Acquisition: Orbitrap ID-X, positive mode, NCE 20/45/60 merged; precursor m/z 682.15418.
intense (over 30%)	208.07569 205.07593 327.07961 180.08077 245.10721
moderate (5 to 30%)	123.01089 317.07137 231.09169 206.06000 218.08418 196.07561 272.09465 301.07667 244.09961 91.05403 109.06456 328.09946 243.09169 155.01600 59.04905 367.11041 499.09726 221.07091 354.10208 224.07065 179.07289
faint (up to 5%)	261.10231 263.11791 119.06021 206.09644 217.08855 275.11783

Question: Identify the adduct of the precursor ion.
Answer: [M]+
Question: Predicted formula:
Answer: C32H32N3O10S2+
Question: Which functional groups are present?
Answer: amide, imide, sulfonamide, sulfonic acid, benzene ring, pyridine
Question: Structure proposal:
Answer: c12ccccc1[n+](CCCS(=O)(=O)O)c1ccccc1c2C(=O)N(CCCC(=O)ON1C(=O)CCC1=O)S(=O)(=O)c1ccc(C)cc1
